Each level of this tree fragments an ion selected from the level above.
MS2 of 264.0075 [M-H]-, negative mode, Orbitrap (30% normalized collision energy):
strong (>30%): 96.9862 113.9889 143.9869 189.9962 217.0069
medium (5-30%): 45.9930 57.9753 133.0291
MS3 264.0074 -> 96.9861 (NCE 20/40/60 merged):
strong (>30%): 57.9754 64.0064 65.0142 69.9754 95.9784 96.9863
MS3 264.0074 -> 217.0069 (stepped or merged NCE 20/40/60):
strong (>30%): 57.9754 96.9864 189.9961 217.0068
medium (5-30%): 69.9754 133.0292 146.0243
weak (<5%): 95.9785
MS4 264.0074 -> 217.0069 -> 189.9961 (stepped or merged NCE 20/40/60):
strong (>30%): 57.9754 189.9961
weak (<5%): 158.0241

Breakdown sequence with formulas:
C10H6N3O4S- -(C7H5NO4)-> C3HN2S-
C10H6N3O4S- -(HNO2)-> C10H5N2O2S- -(CHN)-> C9H4NO2S-
Formula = C10H7N3O4S
Class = Benzene and substituted derivatives / Benzoic acids and derivatives
Smiles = O=C(Nc1ncc([N+](=O)[O-])s1)c1ccccc1O
Name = Tizoxanide
